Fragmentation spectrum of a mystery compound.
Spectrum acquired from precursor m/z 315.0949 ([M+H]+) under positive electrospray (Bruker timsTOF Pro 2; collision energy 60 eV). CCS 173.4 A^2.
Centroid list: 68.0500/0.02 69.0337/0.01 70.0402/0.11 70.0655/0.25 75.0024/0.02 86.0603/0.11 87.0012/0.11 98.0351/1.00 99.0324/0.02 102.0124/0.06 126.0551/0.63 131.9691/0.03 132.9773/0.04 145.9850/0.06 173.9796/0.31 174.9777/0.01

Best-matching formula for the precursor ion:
C12H19N4O2S2+
Determine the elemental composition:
C12H18N4O2S2
Degree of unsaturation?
6
Groups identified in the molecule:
amide, imide, thioether
Structure, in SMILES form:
CC(C)(C)Nc1nnc(SCC(=O)N2CCCC2=O)s1
